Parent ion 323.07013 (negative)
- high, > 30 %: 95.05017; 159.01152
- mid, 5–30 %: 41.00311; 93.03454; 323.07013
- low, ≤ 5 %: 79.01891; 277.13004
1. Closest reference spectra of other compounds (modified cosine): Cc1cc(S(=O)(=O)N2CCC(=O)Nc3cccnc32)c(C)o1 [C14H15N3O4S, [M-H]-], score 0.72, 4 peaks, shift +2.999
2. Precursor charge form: [M-H]-
3. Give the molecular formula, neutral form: C14H16N2O5S
4. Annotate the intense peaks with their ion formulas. 159.01152 C6H7O3S-, 95.05017 C6H7O-, 93.03454 C6H5O-, 79.01891 C5H3O-, 41.00311 C2HO-
5. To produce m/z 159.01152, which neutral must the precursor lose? C8H8N2O2
6. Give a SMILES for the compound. Cc1cc(S(=O)(=O)N(CC(=O)O)Cc2cccnc2)c(C)o1
7. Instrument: Orbitrap ID-X, MSn scans merged into one pseudo-MS2
8. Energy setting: merged NCE 15/20/40/60
